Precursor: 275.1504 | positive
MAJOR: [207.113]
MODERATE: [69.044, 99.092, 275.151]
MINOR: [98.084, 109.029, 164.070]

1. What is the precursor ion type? [M+H]+
2. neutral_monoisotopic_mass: 274.1430
3. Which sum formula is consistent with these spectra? C14H18N4O2
4. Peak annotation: 207.113 C11H15N2O2+, 99.092 C5H11N2+, 98.084 C5H10N2+, 69.044 C3H5N2+
5. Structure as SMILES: C1(c2ncc[nH]2)CN(C(=O)Cc2ccoc2)CCN1C
6. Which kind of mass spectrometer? Bruker timsTOF Pro 2
7. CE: 20 eV
8. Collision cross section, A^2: 156.9
